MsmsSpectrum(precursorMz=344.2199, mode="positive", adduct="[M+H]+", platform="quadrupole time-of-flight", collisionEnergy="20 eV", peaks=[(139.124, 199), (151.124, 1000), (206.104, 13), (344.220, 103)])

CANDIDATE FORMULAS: C17H25N7O (+1.6 ppm), C15H30N5O2P (-3.2 ppm), C13H31ClFN5O2 (-7.0 ppm); 24 CHNOPSFCl formulas within 10 ppm
FORMULA: C17H25N7O
FRAGMENTS: 151.124 C9H15N2+; 139.124 C8H15N2+
SMILES: CCc1nn(C)c(CC)c1CNC(=O)Nc1nn(C(C)C)cc1C#N
